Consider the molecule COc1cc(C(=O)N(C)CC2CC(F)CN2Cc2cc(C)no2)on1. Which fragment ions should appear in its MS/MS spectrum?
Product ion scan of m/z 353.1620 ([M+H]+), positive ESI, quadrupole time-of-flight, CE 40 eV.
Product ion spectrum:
80.0503 5
94.0657 19
96.0449 100 C5H6NO+
102.0718 6 C5H9FN+
114.0719 46 C6H9FN+
125.0712 6 C6H9N2O+
126.0191 20 C5H4NO3+
128.0875 11 C7H11FN+
139.0509 30
149.1077 5 C9H13N2+
169.1144 6 C9H14FN2+
177.1030 15
197.1097 71 C10H14FN2O+
221.0929 5
227.0831 11 C10H12FN2O3+
270.1258 6 C12H17FN3O3+
Ion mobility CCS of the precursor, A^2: 177.6
